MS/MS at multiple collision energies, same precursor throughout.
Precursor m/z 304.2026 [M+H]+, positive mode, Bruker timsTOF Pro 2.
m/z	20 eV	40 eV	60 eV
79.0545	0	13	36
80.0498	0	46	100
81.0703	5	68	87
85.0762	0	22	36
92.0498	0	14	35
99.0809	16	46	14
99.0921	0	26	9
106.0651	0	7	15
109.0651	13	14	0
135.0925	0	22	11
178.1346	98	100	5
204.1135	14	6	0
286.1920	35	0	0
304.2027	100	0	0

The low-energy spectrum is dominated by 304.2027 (C17H26N3O2+), the high-energy spectrum by 80.0498 (C5H6N+).
1. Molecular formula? C17H25N3O2
2. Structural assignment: O=C(N1CCN(Cc2ccncc2)CC1)C1(O)CCCCC1
